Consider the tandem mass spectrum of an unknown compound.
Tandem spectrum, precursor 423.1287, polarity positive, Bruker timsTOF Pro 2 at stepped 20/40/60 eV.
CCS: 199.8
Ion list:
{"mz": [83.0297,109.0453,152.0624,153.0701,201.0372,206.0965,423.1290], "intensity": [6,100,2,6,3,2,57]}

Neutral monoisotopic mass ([M+H]+): 423.1287 - 1.0073 = 422.1214 Da
Formula: C22H19FN4O2S, +0.4 ppm, RDBE 15 (one of 234 candidates at 10 ppm).
Key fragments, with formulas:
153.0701 C12H9+, loss of C10H11FN4O2S
109.0453 C7H6F+, loss of C15H14N4O2S; fluorobenzyl
Which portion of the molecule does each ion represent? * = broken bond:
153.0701 *c1cccc(-c2ccccc2)c1
109.0453 *Cc1cccc(F)c1
Correct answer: Cc1c(NS(=O)(=O)c2cccc(-c3ccccc3)c2)nnn1Cc1cccc(F)c1 with formula C22H19FN4O2S
